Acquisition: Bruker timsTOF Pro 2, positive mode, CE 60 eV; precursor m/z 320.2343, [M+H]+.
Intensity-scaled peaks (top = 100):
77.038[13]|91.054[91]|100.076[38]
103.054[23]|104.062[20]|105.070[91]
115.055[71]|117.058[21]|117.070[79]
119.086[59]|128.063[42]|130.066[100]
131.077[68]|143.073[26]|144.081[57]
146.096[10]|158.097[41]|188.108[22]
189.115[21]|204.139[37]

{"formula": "C18H29N3O2", "smiles": "C(C)(C)NC(=O)CNC(CN1CCOCC1)c1ccccc1C", "name": "2-{[1-(2-methylphenyl)-2-(morpholin-4-yl)ethyl]amino}-N-(propan-2-yl)acetamide"}
